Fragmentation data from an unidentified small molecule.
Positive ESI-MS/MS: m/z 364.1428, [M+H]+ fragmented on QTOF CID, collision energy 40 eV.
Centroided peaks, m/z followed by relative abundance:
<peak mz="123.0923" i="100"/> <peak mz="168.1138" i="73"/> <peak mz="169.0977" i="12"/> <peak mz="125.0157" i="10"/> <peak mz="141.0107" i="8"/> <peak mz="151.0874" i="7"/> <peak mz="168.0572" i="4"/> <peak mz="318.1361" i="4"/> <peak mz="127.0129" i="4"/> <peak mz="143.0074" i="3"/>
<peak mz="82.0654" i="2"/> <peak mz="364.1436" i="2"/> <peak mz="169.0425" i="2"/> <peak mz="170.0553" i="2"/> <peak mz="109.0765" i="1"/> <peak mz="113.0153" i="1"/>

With [M+H]+ as the ion type, we get M = 364.1428 - 1.0073 = 363.1355.
86 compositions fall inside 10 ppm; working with C18H22ClN3O3 (+1.5 ppm; RDBE 9).
Product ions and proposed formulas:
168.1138 C8H14N3O+, loss of C10H9ClO2
151.0874 C8H11N2O+, loss of C10H12ClNO2
141.0107 C7H6ClO+, loss of C11H17N3O2
125.0157 C7H6Cl+, loss of C11H17N3O3; chlorobenzyl
123.0923 C7H11N2+, loss of C11H12ClNO3
Portions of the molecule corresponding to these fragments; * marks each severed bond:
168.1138 *NC(=O)Cc1c(C)nn(C)c1C
151.0874 *C(=O)Cc1c(C)nn(C)c1C
123.0923 *Cc1c(C)nn(C)c1C
Assigned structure CCC(NC(=O)Cc1c(C)nn(C)c1C)(C(=O)O)c1ccc(Cl)cc1; molecular formula C18H22ClN3O3.
